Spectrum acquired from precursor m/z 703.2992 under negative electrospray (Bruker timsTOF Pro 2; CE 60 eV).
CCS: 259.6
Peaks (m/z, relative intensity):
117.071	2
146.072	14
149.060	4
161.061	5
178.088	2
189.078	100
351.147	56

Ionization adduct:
[2M-H]-
So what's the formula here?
C19H20N4O3
Please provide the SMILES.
O=C(NCC(Cc1ccccc1)C(=O)O)c1cnc2cc(C)nn2c1C
Compound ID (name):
2-benzyl-3-({2,7-dimethylpyrazolo[1,5-a]pyrimidin-6-yl}formamido)propanoic acid
